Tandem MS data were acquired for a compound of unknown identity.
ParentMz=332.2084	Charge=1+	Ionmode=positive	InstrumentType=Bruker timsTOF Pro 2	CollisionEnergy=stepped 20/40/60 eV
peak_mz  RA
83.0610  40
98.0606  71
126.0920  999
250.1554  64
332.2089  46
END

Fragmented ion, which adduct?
[M+H]+
Write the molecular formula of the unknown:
C17H25N5O2
Substructures:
amide; tertiary amine; morpholine; imidazole
Best-matching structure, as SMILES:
CCN1CCOC(CNC(=O)Cc2ccc[nH]2)C1c1nccn1C
